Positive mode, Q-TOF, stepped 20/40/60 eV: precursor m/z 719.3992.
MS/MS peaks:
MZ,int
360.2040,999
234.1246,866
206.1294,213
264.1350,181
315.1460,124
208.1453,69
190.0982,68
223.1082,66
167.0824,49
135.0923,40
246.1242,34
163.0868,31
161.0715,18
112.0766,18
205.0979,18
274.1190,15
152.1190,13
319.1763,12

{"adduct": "[2M+H]+", "formula": "C18H25N5O3", "smiles": "CCc1onc(C)c1NC(=O)C1CC(=O)N(CC)C1c1cnn(C)c1C"}
